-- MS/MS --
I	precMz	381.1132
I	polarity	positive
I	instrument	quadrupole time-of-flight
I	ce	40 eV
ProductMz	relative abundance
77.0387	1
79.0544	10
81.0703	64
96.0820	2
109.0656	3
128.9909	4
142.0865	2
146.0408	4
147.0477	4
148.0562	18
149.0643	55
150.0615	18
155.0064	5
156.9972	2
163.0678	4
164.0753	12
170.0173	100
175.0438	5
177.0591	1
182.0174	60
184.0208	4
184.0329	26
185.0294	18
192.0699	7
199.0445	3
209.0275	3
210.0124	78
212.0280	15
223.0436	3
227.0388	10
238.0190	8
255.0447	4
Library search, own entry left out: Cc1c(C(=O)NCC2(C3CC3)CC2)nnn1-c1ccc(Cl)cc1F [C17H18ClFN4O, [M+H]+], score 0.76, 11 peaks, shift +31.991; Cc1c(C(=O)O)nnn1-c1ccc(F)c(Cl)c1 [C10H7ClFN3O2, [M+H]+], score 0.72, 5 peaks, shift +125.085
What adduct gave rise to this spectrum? [M+H]+
State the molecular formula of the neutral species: C17H18ClFN4O3
SMILES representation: Cc1c(C(=O)NC2CCC(C(=O)O)CC2)nnn1-c1ccc(F)c(Cl)c1
